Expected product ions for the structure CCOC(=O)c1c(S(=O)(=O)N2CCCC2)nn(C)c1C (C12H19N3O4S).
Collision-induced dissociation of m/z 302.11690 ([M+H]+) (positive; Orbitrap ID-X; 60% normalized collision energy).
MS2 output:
> 46.99493	4
> 56.04937	100 "C3H6N+"
> 57.06977	3 "C4H9+"
> 61.01053	3
> 62.01832	14
> 68.04929	10 "C4H6N+"
> 69.05711	19 "C4H7N+"
> 70.06495	4 "C4H8N+"
> 79.02102	7
> 84.04420	4
> 131.00140	3
> 141.06570	2 "C6H9N2O2+"
> 149.01195	5
> 155.02705	9
> 187.01708	14 "C6H7N2O3S+"
> 205.02754	16 "C6H9N2O4S+"
